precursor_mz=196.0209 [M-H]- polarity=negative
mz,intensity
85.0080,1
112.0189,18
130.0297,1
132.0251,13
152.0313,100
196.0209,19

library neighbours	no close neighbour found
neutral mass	197.0288
formula	C9H5F2NO2
name	4,5-DIFLUORO-1H-INDOLE-2-CARBOXYLIC ACID
smiles	O=C(O)c1cc2c(F)c(F)ccc2[nH]1
instrument	Orbitrap ID-X
collision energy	stepped or merged NCE 15/20/60
